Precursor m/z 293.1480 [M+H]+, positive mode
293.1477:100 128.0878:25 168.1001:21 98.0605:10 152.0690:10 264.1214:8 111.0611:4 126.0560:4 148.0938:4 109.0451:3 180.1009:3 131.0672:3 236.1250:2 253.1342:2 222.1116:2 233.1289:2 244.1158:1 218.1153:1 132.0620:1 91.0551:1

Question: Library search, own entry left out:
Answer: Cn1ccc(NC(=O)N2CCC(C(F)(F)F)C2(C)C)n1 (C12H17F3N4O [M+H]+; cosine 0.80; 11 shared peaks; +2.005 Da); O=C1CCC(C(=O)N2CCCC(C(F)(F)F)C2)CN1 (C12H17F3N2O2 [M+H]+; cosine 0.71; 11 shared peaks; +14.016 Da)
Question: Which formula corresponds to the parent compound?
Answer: C13H19F3N2O2
Question: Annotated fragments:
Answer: 264.1214 C12H17F3NO2+, 180.1009 C10H14NO2+, 168.1001 C7H13F3N+, 152.0690 C6H9F3N+, 148.0938 C7H12F2N+, 128.0878 C7H11FN+, 126.0560 C6H8NO2+, 98.0605 C5H8NO+
Question: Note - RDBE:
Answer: 4
Question: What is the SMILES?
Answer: CC1(C)C(C(F)(F)F)CCN1C(=O)C1CCC(=O)NC1
Question: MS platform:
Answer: Bruker timsTOF Pro 2
Question: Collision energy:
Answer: stepped 20/40/60 eV
Question: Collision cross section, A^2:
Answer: 163.2
